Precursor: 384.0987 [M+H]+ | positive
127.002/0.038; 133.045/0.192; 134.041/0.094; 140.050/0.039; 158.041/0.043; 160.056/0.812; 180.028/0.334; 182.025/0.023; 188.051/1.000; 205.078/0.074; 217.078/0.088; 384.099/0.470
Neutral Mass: 383.0904
Candidate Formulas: C20H15F2N3OS (+2.7 ppm), C20H18FN3S2 (-3.1 ppm), C14H17F4N3O3S (-3.3 ppm), C14H17N5O6S (+3.8 ppm); 151 CHNOPSFCl formulas within 10 ppm
Formula: C20H15F2N3OS
Fragments: 217.078 C12H10FN2O+; 205.078 C11H10FN2O+; 188.051 C11H7FNO+; 180.028 C9H7FNS+; 160.056 C10H7FN+; 158.041 C10H5FN+; 140.050 C10H6N+
Groups: amide, benzene ring, pyridine, thiazole, aryl fluoride
Smiles: Cc1nc2cc(F)ccc2cc1C(=O)NCCc1nc2cc(F)ccc2s1
Name: 7-fluoro-N-[2-(5-fluoro-1,3-benzothiazol-2-yl)ethyl]-2-methylquinoline-3-carboxamide
Instrument: Bruker timsTOF Pro 2
Collision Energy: 20/40/60 eV combined
Ccs: 189.2
